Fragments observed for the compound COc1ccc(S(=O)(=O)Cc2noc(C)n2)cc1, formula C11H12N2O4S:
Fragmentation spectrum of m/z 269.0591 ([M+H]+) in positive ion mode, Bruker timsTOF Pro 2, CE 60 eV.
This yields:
(78.047,100) [C6H6+]
(119.061,58)
(77.039,44) [C6H5+]
(108.058,41) [C7H8O+]
(93.034,27) [C6H5O+]
(65.039,24) [C5H5+]
(92.026,21) [C6H4O+]
(93.058,19)
(80.050,15)
(104.050,14)
(91.055,12) [C7H7+]
(132.069,12)
CCS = 157.8
